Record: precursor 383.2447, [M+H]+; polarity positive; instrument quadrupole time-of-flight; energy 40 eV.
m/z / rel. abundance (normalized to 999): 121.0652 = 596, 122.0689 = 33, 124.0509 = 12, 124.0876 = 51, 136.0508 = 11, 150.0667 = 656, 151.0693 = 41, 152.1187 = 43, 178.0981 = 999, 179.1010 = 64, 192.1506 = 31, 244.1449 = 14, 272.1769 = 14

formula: C22H30N4O2
smiles: COc1ccc(CN(C(=O)Nc2cc(C3CCC3)nn2C)C(C)C2CC2)cc1
